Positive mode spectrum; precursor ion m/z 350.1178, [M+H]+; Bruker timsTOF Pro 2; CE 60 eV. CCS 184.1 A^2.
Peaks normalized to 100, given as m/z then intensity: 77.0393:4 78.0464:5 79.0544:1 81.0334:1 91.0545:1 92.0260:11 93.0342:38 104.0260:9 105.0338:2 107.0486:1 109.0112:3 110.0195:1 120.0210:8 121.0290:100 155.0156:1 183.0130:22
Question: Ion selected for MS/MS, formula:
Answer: C16H20N3O4S+
Question: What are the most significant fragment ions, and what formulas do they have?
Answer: 183.0130 C8H7O3S+, 93.0342 C6H5O+, 78.0464 C6H6+, 77.0393 C6H5+
Question: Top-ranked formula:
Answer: C16H19N3O4S
Question: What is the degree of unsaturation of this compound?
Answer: 9
Question: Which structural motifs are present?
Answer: amide, benzene ring, piperidine
Question: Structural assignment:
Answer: Cc1nc(C2CCCN(C(=O)c3ccc(S(C)(=O)=O)cc3)C2)no1
